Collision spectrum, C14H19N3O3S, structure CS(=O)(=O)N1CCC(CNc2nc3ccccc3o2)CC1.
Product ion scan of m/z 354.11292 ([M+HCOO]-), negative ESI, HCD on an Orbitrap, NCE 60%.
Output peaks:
tall (above 30% of base peak) at m/z 132.03258 / 133.04044 / 230.12997.
medium (5-30%) at m/z 44.99769 / 93.99638.
short (below 5%) at m/z 78.98539 / 174.05928.
